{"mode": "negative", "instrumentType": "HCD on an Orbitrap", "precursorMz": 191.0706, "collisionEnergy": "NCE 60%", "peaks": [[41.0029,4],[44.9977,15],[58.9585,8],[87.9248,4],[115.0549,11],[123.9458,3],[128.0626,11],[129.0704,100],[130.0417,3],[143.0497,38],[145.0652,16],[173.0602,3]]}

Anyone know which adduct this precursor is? [M-H]-. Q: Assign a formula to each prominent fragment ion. 145.0652 C10H9O-, 143.0497 C10H7O-, 129.0704 C10H9-, 128.0626 C10H8-, 44.9977 CHO2-. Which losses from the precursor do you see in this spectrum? CH2O2 (formic acid (or H2O + CO)) to 145.0652. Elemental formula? C11H12O3. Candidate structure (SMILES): O=C(O)C1(O)CCc2ccccc2C1.
